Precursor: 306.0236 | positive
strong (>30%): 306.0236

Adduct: [M+H]+
Neutral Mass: 305.0164
Formula: C13H12BrN3O
Instrument: Orbitrap ID-X
Collision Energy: NCE 20%
